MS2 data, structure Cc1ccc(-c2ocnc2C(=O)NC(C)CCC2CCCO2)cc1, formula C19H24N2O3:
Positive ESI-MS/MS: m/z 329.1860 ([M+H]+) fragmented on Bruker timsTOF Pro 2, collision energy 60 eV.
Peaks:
65.039 26 C5H5+
67.054 83 C5H7+
71.049 99 C4H7O+
77.038 99 C6H5+
79.054 56 C6H7+
81.070 49 C6H9+
91.054 354 C7H7+
103.054 735
119.049 861
130.066 999 C9H8N+
158.060 244 C10H8NO+
186.055 88 C11H8NO2+
